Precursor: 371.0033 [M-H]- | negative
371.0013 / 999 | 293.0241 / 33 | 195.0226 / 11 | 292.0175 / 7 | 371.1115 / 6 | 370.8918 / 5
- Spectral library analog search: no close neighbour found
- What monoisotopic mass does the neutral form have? 372.0102
- Which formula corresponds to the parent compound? C15H14Cl2N2O3S
- Peak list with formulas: 293.0241 C14H11Cl2N2O-
- Predicted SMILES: CS(=O)(=O)Nc1ccc(C(=O)NCc2ccc(Cl)cc2Cl)cc1
- Which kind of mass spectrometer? Orbitrap ID-X
- Collision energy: NCE 20
